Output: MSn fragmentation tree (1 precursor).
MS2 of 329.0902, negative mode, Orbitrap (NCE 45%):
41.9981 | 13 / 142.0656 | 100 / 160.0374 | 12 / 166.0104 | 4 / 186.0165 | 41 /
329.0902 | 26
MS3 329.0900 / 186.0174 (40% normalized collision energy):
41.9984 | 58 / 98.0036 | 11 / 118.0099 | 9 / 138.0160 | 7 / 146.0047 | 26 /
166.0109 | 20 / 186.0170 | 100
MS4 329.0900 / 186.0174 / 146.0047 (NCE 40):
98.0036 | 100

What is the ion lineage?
C18H12F3N2O-, minus C10H9N gives C8H3F3NO-, minus F2H2 gives C8HFNO-
Precursor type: [M-H]-. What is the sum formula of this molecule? C18H13F3N2O. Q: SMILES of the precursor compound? Cc1nc2ccccc2cc1C(=O)Nc1ccc(C(F)(F)F)cc1.
